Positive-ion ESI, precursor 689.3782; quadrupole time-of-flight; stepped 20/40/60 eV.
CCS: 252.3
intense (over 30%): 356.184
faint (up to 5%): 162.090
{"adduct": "[2M+Na]+", "formula": "C19H27NO4", "precursor_ion": "C38H54N2NaO8+", "smiles": "COc1cccc(C(C)CC(=O)N2CCCCC2CCC(=O)O)c1", "name": "3-{1-[3-(3-methoxyphenyl)butanoyl]piperidin-2-yl}propanoic acid"}
